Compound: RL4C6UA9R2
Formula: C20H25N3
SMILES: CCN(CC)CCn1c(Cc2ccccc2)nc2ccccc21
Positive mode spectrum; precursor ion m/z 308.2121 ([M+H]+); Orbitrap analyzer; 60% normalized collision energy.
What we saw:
100.1116 ... 1000 [C6H14N+]
72.0804 ... 398 [C4H10N+]
44.0493 ... 219 [C2H6N+]
91.0538 ... 43 [C7H7+]
